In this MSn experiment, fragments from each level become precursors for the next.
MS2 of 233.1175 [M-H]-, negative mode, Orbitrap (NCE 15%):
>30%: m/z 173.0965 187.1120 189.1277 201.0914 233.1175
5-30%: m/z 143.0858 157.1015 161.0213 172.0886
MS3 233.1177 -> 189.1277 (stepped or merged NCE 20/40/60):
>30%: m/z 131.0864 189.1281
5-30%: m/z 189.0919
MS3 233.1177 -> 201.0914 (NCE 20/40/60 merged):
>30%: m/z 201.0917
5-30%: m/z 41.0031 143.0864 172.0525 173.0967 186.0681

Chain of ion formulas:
C14H17O3- -(CO2)-> C13H17O-
C14H17O3- -(CH4O)-> C13H13O2-
1. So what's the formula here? C14H18O3
2. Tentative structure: Cc1ccc(C2(C(=O)O)CCOCC2)cc1C
